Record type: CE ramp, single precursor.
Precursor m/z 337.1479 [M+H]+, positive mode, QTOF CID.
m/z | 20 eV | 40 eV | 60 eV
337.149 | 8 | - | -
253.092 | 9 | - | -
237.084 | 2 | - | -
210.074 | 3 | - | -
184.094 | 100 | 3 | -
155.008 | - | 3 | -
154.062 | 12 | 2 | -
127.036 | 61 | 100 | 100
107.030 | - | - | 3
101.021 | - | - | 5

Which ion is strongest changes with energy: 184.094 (C10H12F2N+) at the low end, 127.036 (C7H5F2+) at the high end.
FORMULA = C16H18F2N4O2
SMILES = Cc1noc(CCNC(=O)N(Cc2c(F)cccc2F)C2CC2)n1
